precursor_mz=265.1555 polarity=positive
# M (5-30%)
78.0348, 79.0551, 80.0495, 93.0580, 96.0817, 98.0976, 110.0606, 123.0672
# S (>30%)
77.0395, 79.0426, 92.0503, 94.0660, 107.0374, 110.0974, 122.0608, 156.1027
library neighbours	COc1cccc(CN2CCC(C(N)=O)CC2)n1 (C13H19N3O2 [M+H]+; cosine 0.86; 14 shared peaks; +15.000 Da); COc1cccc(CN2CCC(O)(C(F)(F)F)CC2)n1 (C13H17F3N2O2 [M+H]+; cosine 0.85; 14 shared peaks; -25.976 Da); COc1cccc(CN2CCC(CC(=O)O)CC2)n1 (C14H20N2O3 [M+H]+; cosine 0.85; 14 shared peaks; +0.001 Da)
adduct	[M+H]+
candidate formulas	C11H21FN2O4 (-1.2 ppm), C14H20N2O3 (+3.1 ppm), C12H22F2N2S (+4.0 ppm), C11H24N2O3S (-9.6 ppm); 13 CHNOPSFCl formulas within 10 ppm
formula	C14H20N2O3
fragments	156.1027 C8H14NO2+; 122.0608 C7H8NO+; 110.0974 C7H12N+; 107.0374 C6H5NO+; 94.0660 C6H8N+; 92.0503 C6H6N+; 79.0426 C5H5N+; 77.0395 C6H5+
smiles	COc1cccc(CN2CCC(C)(C(=O)O)CC2)n1
instrument	Bruker timsTOF Pro 2
collision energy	60 eV
ccs	159.9
